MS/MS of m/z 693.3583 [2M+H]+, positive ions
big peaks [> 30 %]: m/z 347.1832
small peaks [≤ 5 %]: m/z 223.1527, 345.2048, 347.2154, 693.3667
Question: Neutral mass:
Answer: 346.1753
Question: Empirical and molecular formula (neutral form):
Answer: C16H22N6O3
Question: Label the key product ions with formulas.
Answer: 347.1832 C16H23N6O3+
Question: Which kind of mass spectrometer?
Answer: Bruker timsTOF Pro 2
Question: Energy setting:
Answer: 20 eV
Question: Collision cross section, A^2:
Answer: 236.2
